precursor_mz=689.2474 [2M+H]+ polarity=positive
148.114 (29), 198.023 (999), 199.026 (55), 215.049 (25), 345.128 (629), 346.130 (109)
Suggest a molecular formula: C18H20N2O3S
Main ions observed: 198.023 C8H8NO3S+
Annotated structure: CS(=O)(=O)Nc1ccc(C(=O)NCC2(c3ccccc3)CC2)cc1
Proposed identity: 4-methanesulfonamido-N-[(1-phenylcyclopropyl)methyl]benzamide
Instrument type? Bruker timsTOF Pro 2
CE: 40 eV
Collision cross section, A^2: 253.0
